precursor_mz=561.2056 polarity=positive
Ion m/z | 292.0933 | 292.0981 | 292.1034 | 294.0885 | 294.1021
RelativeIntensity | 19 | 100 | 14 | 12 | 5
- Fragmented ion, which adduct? [2M+Na]+
- Give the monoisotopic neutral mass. 269.1086
- Formula: C13H19NO3S
- Label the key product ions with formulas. 292.0981 C13H19NNaO3S+
- MS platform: Bruker timsTOF Pro 2
- Which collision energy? 40 eV
- CCS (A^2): 230.8
